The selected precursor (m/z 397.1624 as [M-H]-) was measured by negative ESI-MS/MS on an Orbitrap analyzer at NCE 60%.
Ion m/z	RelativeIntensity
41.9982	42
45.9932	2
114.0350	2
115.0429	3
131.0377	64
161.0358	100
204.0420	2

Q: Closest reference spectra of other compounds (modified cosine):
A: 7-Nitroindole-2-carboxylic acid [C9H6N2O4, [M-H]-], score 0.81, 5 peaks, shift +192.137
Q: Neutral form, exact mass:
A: 398.1703
Q: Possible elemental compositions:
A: C22H26F4S (+1.4 ppm), C19H22N6O4 (-1.4 ppm), C21H25F3O4 (-2.1 ppm); 59 CHNOPSFCl formulas within 5 ppm
Q: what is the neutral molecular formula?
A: C19H22N6O4
Q: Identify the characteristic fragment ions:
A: 41.9982 = cyanate
Q: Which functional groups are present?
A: amide; nitro; benzene ring; indole; pyrazole
Q: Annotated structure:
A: Cc1[nH]ncc1CCCNC(=O)CCNC(=O)c1cc2cccc([N+](=O)[O-])c2[nH]1
